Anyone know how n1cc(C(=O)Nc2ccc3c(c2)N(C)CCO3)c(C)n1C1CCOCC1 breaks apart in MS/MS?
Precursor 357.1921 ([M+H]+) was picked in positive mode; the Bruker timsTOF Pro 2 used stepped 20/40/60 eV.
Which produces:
357.1925 (rel. 100) [C19H25N4O3+]
193.0975 (rel. 32) [C10H13N2O2+]
167.1183 (rel. 47) [C9H15N2O+]
166.0868 (rel. 4)
163.0870 (rel. 12) [C9H11N2O+]
136.0761 (rel. 5) [C8H10NO+]
109.0401 (rel. 79) [C5H5N2O+]
95.0609 (rel. 17) [C5H7N2+]
83.0611 (rel. 10) [C4H7N2+]
CCS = 195.8
